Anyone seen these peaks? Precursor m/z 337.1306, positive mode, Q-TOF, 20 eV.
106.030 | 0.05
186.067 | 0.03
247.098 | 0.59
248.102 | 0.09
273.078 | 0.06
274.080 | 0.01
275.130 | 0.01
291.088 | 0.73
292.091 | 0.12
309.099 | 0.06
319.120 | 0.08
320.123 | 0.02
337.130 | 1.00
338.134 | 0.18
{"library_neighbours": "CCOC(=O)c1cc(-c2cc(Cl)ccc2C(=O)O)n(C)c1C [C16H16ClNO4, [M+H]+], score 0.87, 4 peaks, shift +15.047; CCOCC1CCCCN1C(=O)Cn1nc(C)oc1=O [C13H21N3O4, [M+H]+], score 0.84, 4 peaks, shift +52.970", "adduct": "[M+H]+", "neutral_mass": "336.1222", "candidate_formulas": "C18H16N4O3 (+3.2 ppm), C10H21ClN8OS (-4.3 ppm), C13H17ClN8O (+5.8 ppm), C23H16N2O (-8.7 ppm), C12H21ClN4O5 (+9.7 ppm); 65 CHNOPSFCl formulas within 10 ppm", "formula": "C18H16N4O3", "fragments": "319.120 C18H15N4O2+, 291.088 C16H11N4O2+, 247.098 C15H11N4+", "groups": "ester; amide; benzene ring; pyridine; pyrazole", "name": "ethyl 1-[2-(pyridine-4-amido)phenyl]-1H-pyrazole-3-carboxylate", "smiles": "c1cc(C(=O)Nc2ccccc2-n2ccc(C(=O)OCC)n2)ccn1"}
